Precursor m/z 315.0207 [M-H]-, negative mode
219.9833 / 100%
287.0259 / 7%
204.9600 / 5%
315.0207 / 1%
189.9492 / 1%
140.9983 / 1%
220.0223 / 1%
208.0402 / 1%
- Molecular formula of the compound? C12H13ClN2O4S
- Major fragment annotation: 287.0259 C11H12ClN2O3S-; 219.9833 C7H7ClNO3S-
- Which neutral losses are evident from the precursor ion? CO (carbon monoxide) to 287.0259
- Deduced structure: COc1ccc(S(=O)(=O)NCCc2cnoc2)cc1Cl
- Best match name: 3-chloro-4-methoxy-N-[2-(1,2-oxazol-4-yl)ethyl]benzene-1-sulfonamide
- Which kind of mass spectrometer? Orbitrap ID-X
- Which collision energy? NCE 20
